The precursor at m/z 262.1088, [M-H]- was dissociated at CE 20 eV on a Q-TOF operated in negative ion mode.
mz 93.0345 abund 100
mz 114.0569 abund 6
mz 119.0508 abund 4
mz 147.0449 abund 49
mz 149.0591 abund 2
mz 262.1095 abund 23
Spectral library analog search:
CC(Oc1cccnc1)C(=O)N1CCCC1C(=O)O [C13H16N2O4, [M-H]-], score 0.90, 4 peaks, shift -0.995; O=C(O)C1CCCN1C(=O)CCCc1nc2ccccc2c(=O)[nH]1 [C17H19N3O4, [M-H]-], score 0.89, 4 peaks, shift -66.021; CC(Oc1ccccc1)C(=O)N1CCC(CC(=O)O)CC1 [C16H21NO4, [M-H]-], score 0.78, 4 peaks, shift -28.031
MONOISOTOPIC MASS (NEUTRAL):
263.1158
Formulas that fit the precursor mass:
C14H17NO4 (+1.2 ppm), C8H18N5O3P (+5.1 ppm), C9H17F4NO3 (+6.2 ppm), C12H14FN5O (-8.2 ppm); 14 CHNOPSFCl formulas within 10 ppm
What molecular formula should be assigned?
C14H17NO4
Compute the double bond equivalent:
7
What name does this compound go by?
(2R)-1-(2-phenoxypropanoyl)pyrrolidine-2-carboxylic acid
Annotated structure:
CC(Oc1ccccc1)C(=O)N1CCCC1C(=O)O
